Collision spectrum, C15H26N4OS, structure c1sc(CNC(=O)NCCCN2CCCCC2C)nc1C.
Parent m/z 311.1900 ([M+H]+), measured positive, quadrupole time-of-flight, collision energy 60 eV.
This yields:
over 30% at m/z 112.0221 [C5H6NS+].
5 to 30% at m/z 70.9952, 72.0034, 85.0109, 112.1121 [C7H14N+], 113.0713 [C5H9N2O+], 183.1499 [C10H19N2O+].
up to 5% at m/z 68.0497 [C4H6N+], 85.0402 [C3H5N2O+], 100.0219 [C4H6NS+], 101.0719 [C4H9N2O+], 114.0183, 155.0287 [C6H7N2OS+].
Collision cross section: 172.6
